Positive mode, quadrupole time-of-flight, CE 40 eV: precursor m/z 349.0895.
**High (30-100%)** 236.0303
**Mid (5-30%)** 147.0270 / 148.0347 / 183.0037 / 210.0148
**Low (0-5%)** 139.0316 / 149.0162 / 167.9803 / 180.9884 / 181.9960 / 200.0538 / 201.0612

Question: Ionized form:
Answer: [M+H]+
Question: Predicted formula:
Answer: C16H17ClN4OS
Question: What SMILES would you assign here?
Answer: N(Cc1noc(C)n1)C(C)c1nc(-c2ccc(Cl)cc2)c(C)s1
